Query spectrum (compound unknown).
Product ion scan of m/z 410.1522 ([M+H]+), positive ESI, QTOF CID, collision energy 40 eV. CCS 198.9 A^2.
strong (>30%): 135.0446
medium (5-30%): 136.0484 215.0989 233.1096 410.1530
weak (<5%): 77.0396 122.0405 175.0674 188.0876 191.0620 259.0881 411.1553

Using [M+H]+, the arithmetic 410.1522 - 1.0073 gives 409.1449 Da for M.
formula_candidates=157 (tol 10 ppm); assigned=C22H20FN3O4; error=+2.8 ppm; rdbe=14
Peak-by-peak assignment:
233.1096 C13H14FN2O+, loss of C9H7NO3
215.0989 C13H12FN2+, loss of C9H9NO4
Confirmed: O=C(NCc1ccc2c(c1)OCO2)C1CCOC1c1cnn(-c2ccccc2F)c1 (C22H20FN3O4).
